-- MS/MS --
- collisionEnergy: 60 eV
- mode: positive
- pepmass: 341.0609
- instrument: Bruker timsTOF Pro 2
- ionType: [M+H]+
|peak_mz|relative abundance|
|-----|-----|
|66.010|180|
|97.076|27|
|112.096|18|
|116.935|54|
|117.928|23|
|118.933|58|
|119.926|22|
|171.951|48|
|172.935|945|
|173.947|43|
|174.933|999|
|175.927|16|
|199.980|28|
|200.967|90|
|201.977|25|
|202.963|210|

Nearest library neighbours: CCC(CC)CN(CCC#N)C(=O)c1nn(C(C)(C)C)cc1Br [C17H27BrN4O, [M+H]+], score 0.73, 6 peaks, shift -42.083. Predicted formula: C13H17BrN4O2. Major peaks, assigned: 200.967 C6H6BrN2O+, 172.935 C4H2BrN2O+, 171.951 C4H3BrN3+. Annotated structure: C(C)n1cc(Br)c(C(=O)N2CCN(C3CC3)C(=O)C2)n1.
